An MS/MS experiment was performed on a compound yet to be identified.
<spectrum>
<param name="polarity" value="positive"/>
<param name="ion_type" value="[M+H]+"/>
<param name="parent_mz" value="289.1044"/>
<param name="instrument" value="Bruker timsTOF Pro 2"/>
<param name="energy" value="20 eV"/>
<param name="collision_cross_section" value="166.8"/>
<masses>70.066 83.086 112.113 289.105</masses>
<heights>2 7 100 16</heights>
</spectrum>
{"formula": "C12H20N2O2S2", "smiles": "C1NCCC(NS(=O)(=O)c2cc(C)cs2)C1(C)C"}
